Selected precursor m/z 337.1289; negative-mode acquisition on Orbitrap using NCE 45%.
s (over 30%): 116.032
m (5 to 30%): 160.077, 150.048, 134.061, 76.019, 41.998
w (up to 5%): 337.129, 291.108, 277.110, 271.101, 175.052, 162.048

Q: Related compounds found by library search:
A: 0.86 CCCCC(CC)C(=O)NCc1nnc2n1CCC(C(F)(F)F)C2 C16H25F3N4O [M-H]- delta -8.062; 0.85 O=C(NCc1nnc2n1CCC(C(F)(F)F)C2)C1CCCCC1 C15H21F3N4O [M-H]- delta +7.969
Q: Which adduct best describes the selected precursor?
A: [M-H]-
Q: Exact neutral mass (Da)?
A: 338.1354
Q: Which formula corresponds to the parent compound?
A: C16H17F3N4O
Q: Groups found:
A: amide, benzene ring, trifluoromethyl
Q: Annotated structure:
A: Cc1cccc(C(=O)NCc2nnc3n2CCC(C(F)(F)F)C3)c1
